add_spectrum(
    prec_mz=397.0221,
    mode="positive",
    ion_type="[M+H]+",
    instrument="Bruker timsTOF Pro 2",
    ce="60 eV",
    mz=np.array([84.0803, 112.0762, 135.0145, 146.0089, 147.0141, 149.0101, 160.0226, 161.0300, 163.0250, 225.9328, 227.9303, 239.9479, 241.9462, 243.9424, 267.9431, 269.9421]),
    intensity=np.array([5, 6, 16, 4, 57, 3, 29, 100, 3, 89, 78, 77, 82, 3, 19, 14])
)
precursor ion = C16H18BrN2O3S+
diagnostic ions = 84.0803 = tetrahydropyridinium (piperidine type)
formula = C16H17BrN2O3S
rdbe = 9
groups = carboxylic acid; amide; benzene ring; piperidine; thiazole; aryl bromide
smiles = O=C(O)C1CCN(C(=O)CCc2nc3cc(Br)ccc3s2)CC1
